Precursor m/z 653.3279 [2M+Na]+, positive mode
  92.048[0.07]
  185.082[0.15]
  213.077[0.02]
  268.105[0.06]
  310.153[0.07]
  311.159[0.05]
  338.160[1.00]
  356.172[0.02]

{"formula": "C16H21N5O2", "precursor_ion": "C32H42N10NaO4+", "fragments": "338.160 C16H21N5NaO2+, 92.048 C4H7NNa+", "smiles": "CCC1CN(C(=O)Cn2nnnc2C(C)C)c2ccccc2O1", "instrument": "Bruker timsTOF Pro 2", "collision_energy": "40 eV", "ccs": "250.2"}
